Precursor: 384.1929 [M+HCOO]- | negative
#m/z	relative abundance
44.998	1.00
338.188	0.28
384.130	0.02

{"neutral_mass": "339.1947", "candidate_formulas": "C20H25N3O2 (+0.1 ppm), C13H25N9S (-2.0 ppm), C15H28F3N3S (-2.7 ppm), C13H22FN9O (+4.6 ppm), C18H30NO3P (-4.8 ppm); 14 CHNOPSFCl formulas within 5 ppm", "formula": "C20H25N3O2", "fragments": "338.188 C20H24N3O2-", "rdbe": "10", "smiles": "Cn1nc(C2CC2)cc1CNC(=O)C1CCCOC1c1ccccc1", "instrument": "Orbitrap ID-X", "collision_energy": "15% (normalized)"}
